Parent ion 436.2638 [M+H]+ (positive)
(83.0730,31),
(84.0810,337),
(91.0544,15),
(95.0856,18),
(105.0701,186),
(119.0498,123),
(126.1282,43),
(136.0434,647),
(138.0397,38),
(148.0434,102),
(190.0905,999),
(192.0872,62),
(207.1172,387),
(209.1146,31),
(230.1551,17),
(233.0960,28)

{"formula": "C23H37N3O3S", "groups": "sulfonamide, urea, benzene ring, piperidine", "smiles": "CCCS(=O)(=O)N1CCC(NC(=O)NCC2(c3ccccc3C)CCCCC2)CC1", "instrument": "Bruker timsTOF Pro 2", "collision_energy": "40 eV", "ccs": "200.8"}
